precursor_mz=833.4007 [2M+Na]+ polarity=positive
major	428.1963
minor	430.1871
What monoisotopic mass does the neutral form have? 405.2052
What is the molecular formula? C24H27N3O3
Instrument: Bruker timsTOF Pro 2
Collision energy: 20/40/60 eV combined
CCS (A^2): 283.3
